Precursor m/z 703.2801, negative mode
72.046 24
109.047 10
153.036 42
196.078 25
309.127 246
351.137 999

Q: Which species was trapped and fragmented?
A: [2M-H]-
Q: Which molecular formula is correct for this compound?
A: C17H21FN2O5
Q: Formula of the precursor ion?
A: C34H41F2N4O10-
Q: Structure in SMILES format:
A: CC(=O)N(CC(=O)O)CC1CN(C(=O)c2cccc(F)c2C)CCO1
Q: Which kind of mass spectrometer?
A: Bruker timsTOF Pro 2
Q: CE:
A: stepped 20/40/60 eV
Q: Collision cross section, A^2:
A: 251.7
